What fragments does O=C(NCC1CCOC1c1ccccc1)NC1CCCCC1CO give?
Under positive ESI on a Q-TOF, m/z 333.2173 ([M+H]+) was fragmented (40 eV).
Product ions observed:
BIG PEAKS, > 30 %:
95.0866 [C7H11+], 143.0860 [C11H11+]
MID-SIZE PEAKS, 5–30 %:
67.0543 [C5H7+], 128.0628 [C10H8+], 130.1239 [C7H16NO+], 131.0866 [C10H11+], 156.1034 [C8H14NO2+]
SMALL PEAKS, ≤ 5 %:
91.0552 [C7H7+], 93.0712 [C7H9+], 113.0981 [C7H13O+], 115.0556 [C9H7+], 117.0696 [C9H9+], 127.0542 [C10H7+]
